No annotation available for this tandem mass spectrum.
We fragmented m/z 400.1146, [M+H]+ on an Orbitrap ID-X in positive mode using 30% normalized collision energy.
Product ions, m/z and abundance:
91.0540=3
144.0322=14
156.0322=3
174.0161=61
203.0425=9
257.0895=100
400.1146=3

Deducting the [M+H]+ adduct from the precursor gives 400.1146 - 1.0073 = 399.1073 Da.
Accurate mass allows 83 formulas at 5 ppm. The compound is C17H17ClF3N5O (-0.1 ppm, 10 rings plus double bonds).
Top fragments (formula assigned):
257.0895 C12H12F3N2O+, loss of C5H6ClN3
203.0425 C8H6F3N2O+, loss of C9H12ClN3
174.0161 C7H3F3NO+, loss of C10H15ClN4
144.0322 C5H7ClN3+, loss of C12H11F3N2O
Fragment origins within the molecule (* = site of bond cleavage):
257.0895 *C1CCN(C(=O)c2ccc(C(F)(F)F)nc2)CC1
174.0161 *C(=O)c1ccc(C(F)(F)F)nc1
144.0322 *N(C)c1ncc(Cl)cn1
We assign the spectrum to 5-chloro-N-methyl-N-{1-[6-(trifluoromethyl)pyridine-3-carbonyl]piperidin-4-yl}pyrimidin-2-amine, formula C17H17ClF3N5O, SMILES CN(c1ncc(Cl)cn1)C1CCN(C(=O)c2ccc(C(F)(F)F)nc2)CC1.
